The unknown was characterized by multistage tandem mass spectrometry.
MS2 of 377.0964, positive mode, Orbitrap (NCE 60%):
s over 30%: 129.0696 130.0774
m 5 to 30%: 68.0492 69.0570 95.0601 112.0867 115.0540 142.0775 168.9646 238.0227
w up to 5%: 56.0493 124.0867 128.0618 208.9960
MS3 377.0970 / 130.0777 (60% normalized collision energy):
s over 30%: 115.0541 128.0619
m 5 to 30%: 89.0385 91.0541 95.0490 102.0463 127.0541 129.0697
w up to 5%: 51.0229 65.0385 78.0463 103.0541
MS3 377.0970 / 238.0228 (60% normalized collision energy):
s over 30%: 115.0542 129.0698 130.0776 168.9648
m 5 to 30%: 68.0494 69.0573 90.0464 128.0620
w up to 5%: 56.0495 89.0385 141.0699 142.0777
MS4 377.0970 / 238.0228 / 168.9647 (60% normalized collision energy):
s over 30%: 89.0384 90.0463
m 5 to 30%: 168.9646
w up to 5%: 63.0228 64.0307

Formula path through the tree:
C17H22BrN4O+, minus C7H12BrN4O gives C10H10+
C17H22BrN4O+, minus C6H9N3O gives C11H13BrN+, minus C4H7N gives C7H6Br+
Adduct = [M+H]+
Formula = C17H21BrN4O
Smiles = Cc1n[nH]c(C)c1NC(=O)CN1CCCC1c1cccc(Br)c1
